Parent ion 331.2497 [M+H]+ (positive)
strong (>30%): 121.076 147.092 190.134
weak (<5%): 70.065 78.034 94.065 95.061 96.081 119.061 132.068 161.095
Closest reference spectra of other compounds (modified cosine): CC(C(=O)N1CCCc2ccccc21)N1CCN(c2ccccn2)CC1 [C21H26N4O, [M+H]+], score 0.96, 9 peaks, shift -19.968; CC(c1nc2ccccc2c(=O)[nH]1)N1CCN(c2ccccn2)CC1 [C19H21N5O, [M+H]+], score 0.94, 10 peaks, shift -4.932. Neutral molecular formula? C19H30N4O. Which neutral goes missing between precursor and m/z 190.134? C8H15NO. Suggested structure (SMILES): CC1CCC(NC(=O)C(C)N2CCN(c3ccccn3)CC2)CC1. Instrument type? Bruker timsTOF Pro 2. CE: 40 eV. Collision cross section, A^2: 188.9.
